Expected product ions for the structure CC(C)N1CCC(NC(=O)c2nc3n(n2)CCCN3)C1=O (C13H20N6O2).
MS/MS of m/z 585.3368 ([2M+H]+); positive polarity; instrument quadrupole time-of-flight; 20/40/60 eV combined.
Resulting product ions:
strong (>30%): 293.172 [C13H21N6O2+]
medium (5-30%): 84.045 [C4H6NO+] 126.092 [C7H12NO+] 151.061 [C6H7N4O+] 247.167 [C12H19N6+] 275.162 [C13H19N6O+] 585.339
weak (<5%): 150.078 [C6H8N5+]
